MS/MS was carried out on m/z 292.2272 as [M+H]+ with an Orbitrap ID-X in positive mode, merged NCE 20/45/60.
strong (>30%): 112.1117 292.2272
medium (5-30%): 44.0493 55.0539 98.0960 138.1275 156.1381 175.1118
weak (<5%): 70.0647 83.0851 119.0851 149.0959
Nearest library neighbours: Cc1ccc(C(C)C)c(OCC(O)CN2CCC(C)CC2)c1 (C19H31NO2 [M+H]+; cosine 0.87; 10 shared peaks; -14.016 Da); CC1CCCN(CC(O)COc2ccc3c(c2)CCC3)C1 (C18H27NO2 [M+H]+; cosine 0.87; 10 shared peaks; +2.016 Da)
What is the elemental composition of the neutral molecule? C18H29NO2
Assigned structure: c1(OCC(O)CN2CCCCC2C)cc(C)cc(C)c1C
Substance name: 3-(2-Methyl-1-piperidyl)-1-(2,3,5-trimethylphenoxy)-2-propanol
